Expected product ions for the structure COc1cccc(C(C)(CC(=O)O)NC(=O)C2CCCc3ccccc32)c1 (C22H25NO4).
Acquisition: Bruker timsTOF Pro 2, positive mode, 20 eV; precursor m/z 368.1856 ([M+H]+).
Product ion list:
ABUNDANT, 30-100% | 176.1077 [C11H14NO+]
LESS ABUNDANT, 5-30% | 175.0759 [C11H11O2+] 151.0759 [C9H11O2+] 193.0864 [C11H13O3+] 131.0863 [C10H11+]
LOW ABUNDANCE, 0-5% | 147.0806 [C10H11O+]
CCS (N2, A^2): 185.2
